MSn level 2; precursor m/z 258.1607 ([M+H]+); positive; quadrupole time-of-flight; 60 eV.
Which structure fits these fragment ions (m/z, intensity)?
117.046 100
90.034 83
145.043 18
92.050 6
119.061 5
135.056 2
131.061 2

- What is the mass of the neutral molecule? 257.1528
- Which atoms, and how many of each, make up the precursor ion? C15H20N3O+
- Label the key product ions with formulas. 119.061 C7H7N2+, 117.046 C7H5N2+, 92.050 C6H6N+
- Fragment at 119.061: C7H7N2+
- For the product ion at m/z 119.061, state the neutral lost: C8H13NO
- Which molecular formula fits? C15H19N3O
- Equivalents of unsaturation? 8
- Structural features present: amide, benzene ring, pyrazole, long alkyl chain
- Canonical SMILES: c1cc(C(=O)N2CCCCCCC2)c2cn[nH]c2c1
- Compound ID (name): 4-(azocane-1-carbonyl)-1H-indazole
